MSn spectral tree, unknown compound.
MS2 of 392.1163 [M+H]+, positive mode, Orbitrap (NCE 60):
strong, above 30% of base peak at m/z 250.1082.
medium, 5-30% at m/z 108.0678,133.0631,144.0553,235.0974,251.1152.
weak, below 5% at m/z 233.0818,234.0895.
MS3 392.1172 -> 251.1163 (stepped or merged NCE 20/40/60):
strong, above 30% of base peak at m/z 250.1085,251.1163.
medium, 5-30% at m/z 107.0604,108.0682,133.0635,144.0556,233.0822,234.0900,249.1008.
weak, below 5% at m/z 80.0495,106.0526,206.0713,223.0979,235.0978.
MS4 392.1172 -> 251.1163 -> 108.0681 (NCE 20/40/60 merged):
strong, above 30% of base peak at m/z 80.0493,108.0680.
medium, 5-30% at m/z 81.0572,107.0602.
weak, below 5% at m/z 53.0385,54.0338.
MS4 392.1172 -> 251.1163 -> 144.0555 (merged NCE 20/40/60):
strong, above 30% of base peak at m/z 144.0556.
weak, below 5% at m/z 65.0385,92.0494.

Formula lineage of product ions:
C20H18N5O2S+ -(C6H5O2S)-> C14H13N5+ -(C8H5N3)-> C6H8N2+
C20H18N5O2S+ -(C6H5O2S)-> C14H13N5+ -(C6H7N2)-> C8H6N3+
{"formula": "C20H17N5O2S", "smiles": "Nc1ccc(Nc2nc3ccccc3nc2NS(=O)(=O)c2ccccc2)cc1"}
